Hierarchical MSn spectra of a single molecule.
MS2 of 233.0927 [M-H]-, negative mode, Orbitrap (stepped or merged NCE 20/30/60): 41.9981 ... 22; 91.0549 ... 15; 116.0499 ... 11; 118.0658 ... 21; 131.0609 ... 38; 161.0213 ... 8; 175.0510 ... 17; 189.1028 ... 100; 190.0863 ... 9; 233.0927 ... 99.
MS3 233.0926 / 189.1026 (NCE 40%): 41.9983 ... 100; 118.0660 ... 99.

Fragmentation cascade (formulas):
C12H13N2O3-, minus CO2 gives C11H13N2O-
FORMULA: C12H14N2O3
SMILES: O=C(O)CN1CCC(c2ccccc2)NC1=O
